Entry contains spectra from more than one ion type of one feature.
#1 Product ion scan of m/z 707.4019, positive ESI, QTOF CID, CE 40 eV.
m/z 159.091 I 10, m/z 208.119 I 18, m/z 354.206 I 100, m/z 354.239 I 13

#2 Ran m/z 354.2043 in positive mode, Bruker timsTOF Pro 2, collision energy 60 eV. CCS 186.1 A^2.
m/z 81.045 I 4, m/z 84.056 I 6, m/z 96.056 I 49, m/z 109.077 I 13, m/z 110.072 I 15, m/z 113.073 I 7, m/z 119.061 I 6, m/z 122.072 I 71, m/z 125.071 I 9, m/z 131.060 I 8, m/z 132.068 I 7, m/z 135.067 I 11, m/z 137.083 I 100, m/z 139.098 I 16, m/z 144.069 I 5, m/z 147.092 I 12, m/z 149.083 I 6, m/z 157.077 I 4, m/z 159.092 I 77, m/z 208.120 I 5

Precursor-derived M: 353.1973 from 707.4019 as [2M+H]+, 353.1970 from 354.2043 as [M+H]+.
Candidate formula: C18H23N7O
Main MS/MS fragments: from the [M+H]+ precursor, 159.092 C10H11N2+; 139.098 C6H11N4+; 137.083 C6H9N4+; 122.072 C6H8N3+; 96.056 C4H6N3+
SMILES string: CNC(=O)C1Cn2c(C)nnc2CN1CCc1nc2ccccc2n1C
